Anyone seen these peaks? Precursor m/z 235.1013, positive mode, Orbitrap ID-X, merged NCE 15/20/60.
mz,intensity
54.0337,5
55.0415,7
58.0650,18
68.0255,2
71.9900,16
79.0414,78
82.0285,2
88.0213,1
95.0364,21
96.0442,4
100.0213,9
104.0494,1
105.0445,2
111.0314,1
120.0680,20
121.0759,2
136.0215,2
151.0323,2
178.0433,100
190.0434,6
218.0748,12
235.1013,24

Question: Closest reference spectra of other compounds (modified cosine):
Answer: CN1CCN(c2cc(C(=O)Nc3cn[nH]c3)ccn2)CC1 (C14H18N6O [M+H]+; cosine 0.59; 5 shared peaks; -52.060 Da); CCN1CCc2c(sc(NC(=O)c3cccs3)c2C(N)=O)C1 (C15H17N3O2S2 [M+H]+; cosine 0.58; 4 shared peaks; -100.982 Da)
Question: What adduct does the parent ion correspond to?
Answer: [M+H]+
Question: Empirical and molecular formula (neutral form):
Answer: C11H14N4S
Question: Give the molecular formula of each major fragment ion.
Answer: 178.0433 C8H8N3S+; 120.0680 C7H8N2+; 79.0414 C5H5N+
Question: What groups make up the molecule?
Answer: pyridine
Question: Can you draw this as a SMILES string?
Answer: CC(=NNC(=S)N1CCC1)c1ccccn1
